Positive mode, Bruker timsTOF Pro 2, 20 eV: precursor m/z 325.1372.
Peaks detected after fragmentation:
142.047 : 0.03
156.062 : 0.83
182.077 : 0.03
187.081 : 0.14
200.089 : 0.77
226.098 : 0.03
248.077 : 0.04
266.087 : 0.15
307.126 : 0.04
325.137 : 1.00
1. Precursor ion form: [M+H]+
2. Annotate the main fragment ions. 307.126 C16H17F2N2O2+, 266.087 C13H12F2N2O2+, 200.089 C10H12F2NO+, 187.081 C9H11F2NO+, 156.062 C8H8F2N+
3. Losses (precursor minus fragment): H2O (water) to 307.126
4. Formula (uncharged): C16H18F2N2O3
5. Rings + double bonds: 8
6. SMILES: OCCCN(Cc1noc2c1COCC2)c1ccc(F)c(F)c1
7. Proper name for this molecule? 3-[(3,4-difluorophenyl)({4H,6H,7H-pyrano[3,4-d][1,2]oxazol-3-yl}methyl)amino]propan-1-ol
